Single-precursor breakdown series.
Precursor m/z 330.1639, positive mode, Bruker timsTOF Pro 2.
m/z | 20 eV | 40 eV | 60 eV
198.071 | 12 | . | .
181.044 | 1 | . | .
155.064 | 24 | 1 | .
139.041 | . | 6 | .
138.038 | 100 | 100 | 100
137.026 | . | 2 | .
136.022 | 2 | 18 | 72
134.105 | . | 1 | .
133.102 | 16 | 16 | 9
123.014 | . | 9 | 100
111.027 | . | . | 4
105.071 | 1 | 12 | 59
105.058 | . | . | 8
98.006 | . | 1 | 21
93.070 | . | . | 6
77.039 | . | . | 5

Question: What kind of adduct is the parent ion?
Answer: [M+H]+
Question: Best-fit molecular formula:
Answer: C18H23N3OS
Question: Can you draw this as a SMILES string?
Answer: Cc1cccc(C(C)(C)NC(=O)NC(c2nccs2)C2CC2)c1
